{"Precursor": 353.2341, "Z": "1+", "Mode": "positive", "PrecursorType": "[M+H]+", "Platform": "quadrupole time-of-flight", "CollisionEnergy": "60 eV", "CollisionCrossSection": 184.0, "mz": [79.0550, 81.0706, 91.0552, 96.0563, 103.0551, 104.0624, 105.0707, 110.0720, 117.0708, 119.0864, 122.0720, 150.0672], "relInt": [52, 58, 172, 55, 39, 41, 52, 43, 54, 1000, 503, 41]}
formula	C21H28N4O
smiles	Cc1ccc(C2(CNC(=O)C3CCc4nncn4C3)CCCC2)c(C)c1
